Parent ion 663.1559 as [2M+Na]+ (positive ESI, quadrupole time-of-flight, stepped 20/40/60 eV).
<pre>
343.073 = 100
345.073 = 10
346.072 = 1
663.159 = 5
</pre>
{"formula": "C15H16N2O4S"}
